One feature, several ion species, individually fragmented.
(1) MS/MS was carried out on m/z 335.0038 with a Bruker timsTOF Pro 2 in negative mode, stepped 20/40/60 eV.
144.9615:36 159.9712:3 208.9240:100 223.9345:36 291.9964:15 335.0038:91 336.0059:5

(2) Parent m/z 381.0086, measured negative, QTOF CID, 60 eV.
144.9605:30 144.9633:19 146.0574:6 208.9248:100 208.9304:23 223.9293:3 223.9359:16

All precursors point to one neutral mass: 336.0111 from 335.0038 as [M-H]-, 336.0104 from 381.0086 as [M+HCOO]-.
Q: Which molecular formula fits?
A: C12H14Cl2N2O3S
Q: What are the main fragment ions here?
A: from the [M+HCOO]- precursor, 223.9359 C6H4Cl2NO2S-, 208.9248 C6H3Cl2O2S-
Q: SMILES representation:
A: CC1CN(S(=O)(=O)c2ccc(Cl)c(Cl)c2)CC1C(N)=O
